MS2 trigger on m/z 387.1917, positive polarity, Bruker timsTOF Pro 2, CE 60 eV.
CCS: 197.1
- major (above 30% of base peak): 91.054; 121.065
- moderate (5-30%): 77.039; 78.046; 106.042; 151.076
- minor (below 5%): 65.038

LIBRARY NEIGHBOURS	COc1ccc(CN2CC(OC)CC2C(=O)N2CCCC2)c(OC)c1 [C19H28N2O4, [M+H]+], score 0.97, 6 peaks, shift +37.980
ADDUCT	[M+H]+
FORMULA	C21H26N2O5
DIAGNOSTIC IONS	121.065 = methoxybenzyl, 91.054 = benzyl/tropylium, 77.039 = phenyl
RDBE	10
GROUPS	amide, methoxy, tertiary amine, benzene ring
SMILES	COc1ccc(CN(C)C(C)C(=O)Nc2ccc3c(c2)OCCO3)c(OC)c1
